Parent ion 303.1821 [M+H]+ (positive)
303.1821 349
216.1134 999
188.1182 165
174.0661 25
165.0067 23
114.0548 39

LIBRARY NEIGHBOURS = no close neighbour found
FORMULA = C16H22N4O2
FRAGMENTS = 216.1134 C12H14N3O+; 188.1182 C11H14N3+; 114.0548 C5H8NO2+
NEUTRAL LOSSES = C4H9NO (morpholine) to 216.1134
NAME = 4-[5-(pyridin-2-yl)-octahydropyrrolo[3,4-b]pyrrole-1-carbonyl]morpholine
SMILES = O=C(N1CCOCC1)N1CCC2CN(c3ccccn3)CC21
INSTRUMENT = Orbitrap ID-X
COLLISION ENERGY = NCE 30
